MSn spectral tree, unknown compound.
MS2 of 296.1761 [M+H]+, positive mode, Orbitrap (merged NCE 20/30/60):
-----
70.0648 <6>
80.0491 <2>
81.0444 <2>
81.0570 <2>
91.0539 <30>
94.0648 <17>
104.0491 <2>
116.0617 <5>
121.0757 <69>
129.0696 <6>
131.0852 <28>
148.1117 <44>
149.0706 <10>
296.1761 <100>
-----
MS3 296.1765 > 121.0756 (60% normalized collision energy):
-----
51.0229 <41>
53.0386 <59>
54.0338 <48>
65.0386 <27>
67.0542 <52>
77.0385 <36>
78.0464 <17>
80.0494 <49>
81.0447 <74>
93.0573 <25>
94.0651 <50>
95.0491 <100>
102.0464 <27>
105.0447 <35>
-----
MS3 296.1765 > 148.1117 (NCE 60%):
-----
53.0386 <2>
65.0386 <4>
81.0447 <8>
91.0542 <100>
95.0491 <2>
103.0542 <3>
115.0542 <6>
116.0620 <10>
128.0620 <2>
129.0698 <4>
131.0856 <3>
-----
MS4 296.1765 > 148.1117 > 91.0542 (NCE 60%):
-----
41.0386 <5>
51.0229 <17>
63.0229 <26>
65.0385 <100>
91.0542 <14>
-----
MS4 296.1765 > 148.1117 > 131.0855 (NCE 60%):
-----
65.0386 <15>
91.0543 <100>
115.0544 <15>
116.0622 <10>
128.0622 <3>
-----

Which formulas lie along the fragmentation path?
C18H22N3O+ -(C11H13NO)-> C7H9N2+
C18H22N3O+ -(C8H8N2O)-> C10H14N+ -(C3H7N)-> C7H7+
C18H22N3O+ -(C8H8N2O)-> C10H14N+ -(H3N)-> C10H11+
Elemental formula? C18H21N3O
Structure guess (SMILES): O=C(C1CCc2[nH]ncc2C1)N1CCCC1c1ccccc1
